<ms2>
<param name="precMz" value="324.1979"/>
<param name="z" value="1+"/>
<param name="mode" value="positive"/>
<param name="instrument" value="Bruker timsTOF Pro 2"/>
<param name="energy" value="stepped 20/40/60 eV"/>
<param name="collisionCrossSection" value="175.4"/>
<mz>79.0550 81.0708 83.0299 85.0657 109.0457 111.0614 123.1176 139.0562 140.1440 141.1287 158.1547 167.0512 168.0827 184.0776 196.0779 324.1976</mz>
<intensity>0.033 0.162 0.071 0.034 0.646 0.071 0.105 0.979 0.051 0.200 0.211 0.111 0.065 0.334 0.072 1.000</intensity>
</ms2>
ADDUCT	[M+H]+
PRECURSOR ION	C18H27FNO3+
FRAGMENTS	184.0776 C9H11FNO2+, 158.1547 C9H20NO+, 141.1287 C9H17O+, 139.0562 C8H8FO+, 109.0457 C7H6F+
DIAGNOSTIC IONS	109.0457 = fluorobenzyl
FORMULA	C18H26FNO3
SMILES	C1(C(C)C)OCCCC1CNC(=O)Cc1cc(F)ccc1OC
